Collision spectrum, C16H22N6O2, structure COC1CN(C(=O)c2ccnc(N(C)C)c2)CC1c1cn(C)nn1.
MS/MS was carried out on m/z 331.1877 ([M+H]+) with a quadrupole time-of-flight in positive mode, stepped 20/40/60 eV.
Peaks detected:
x = np.array([80.050, 94.066, 107.061, 121.077, 122.084, 149.072, 151.087, 166.110, 178.098, 218.129, 222.124, 331.188])
RelativeIntensity = np.array([6, 29, 6, 26, 40, 21, 30, 5, 4, 6, 14, 100])
